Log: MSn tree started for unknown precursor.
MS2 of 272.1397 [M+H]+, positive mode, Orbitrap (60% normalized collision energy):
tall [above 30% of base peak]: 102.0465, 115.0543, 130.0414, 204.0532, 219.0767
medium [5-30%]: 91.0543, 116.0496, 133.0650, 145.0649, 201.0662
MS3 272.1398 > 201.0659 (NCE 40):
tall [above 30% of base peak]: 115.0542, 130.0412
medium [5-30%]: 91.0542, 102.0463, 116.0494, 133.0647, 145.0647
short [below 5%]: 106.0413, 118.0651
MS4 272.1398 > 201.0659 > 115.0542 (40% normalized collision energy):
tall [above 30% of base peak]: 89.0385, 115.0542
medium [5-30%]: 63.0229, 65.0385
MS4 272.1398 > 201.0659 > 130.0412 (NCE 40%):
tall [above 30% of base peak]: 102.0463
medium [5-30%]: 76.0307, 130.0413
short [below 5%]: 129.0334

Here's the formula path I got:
C15H18N3O2+ -(C4H9N)-> C11H9N2O2+
Q: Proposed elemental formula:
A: C15H17N3O2
Q: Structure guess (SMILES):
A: COc1ccccc1-c1cc(C(=O)N2CC(C)C2)[nH]n1
